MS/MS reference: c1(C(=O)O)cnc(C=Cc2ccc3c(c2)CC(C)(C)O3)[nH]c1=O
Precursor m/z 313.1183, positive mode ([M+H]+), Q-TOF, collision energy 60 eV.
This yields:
68.998:999 158.061:937 103.055:596 130.066:451 91.055:436 175.076:401 184.076:317 131.050:292 115.055:236 119.086:189 127.055:176 183.075:172 168.082:161 117.071:153 133.029:152 165.070:142 155.086:142 77.040:134 170.060:133 185.084:132
